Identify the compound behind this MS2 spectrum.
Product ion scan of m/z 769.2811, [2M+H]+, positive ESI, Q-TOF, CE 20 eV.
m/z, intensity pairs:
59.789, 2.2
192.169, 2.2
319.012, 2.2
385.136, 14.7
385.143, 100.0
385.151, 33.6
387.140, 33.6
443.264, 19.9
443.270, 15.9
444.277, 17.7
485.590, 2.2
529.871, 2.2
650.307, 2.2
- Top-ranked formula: C20H21ClN4O2
- Any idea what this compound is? 1-[1-(4-chlorophenyl)-5-(furan-2-yl)-1H-pyrazole-3-carbonyl]-2-methylpiperidin-4-amine
- Elucidated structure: c1(-n2nc(C(=O)N3CCC(N)CC3C)cc2-c2ccco2)ccc(Cl)cc1
